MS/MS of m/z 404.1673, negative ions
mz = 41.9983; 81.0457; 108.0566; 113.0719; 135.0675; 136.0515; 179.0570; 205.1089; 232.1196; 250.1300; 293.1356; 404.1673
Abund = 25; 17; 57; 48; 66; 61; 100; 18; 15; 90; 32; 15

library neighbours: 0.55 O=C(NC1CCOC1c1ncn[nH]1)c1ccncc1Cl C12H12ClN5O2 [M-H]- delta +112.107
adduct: [M-H]-
formula: C17H23N7O5
precursor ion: C17H22N7O5-
fragments: 250.1300 C11H16N5O2-, 179.0570 C7H7N4O2-, 135.0675 C6H7N4-
diagnostic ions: 41.9983 = cyanate
class: Organic acids and derivatives > Carboxylic acids and derivatives > Amino acids, peptides, and analogues
smiles: O=C(C(Cc1cnc[nH]1)NC(=O)C1CC(=O)N(C)C(=O)N1)N1CCCC1C(N)=O
name: Taltirelin
instrument: Orbitrap ID-X, MSn scans merged into one pseudo-MS2
collision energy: NCE 20/30/40/60 merged
